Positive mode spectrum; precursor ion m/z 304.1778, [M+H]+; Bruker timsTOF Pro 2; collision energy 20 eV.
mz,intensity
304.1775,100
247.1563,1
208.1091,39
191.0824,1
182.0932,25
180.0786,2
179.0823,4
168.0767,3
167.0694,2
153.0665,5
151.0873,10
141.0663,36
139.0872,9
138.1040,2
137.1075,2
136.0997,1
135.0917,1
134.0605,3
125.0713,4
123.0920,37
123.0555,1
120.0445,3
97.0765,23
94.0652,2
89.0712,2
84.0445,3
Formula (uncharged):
C15H21N5O2
Enter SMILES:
Cc1cc(C)n(C2CN(Cc3cc(=O)n(C)c(=O)n3C)C2)n1
